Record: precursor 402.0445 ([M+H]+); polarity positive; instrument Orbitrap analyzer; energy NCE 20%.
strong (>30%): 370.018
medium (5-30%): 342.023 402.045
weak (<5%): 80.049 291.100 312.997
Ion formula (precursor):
C18H17BrN3O3+
Which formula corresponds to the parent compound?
C18H16BrN3O3
Total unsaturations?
12
Can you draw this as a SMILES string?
COC(=O)CCC1N=C(c2ccccn2)c2cc(Br)ccc2NC1=O
